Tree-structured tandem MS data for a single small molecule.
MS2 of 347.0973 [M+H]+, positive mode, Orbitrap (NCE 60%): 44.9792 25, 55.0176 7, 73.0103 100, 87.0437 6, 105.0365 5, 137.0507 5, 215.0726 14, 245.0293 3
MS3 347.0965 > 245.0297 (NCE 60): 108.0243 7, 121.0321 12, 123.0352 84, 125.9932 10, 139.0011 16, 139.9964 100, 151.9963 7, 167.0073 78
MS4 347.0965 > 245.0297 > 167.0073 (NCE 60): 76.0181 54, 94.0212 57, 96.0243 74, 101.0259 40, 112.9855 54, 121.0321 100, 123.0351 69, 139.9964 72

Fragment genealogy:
C16H16FN4O2S+ -(C5H10O2)-> C11H6FN4S+
What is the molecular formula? C16H15FN4O2S. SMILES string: CCC(Sc1ccc2nnc(-c3cccc(F)c3)n2n1)C(=O)OC.
